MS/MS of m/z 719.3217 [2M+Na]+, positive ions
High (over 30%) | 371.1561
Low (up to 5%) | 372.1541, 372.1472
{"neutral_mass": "348.1661", "formula": "C16H23F3N2O3", "precursor_ion": "C32H46F6N4NaO6+", "instrument": "Bruker timsTOF Pro 2", "collision_energy": "60 eV", "ccs": "245.4"}
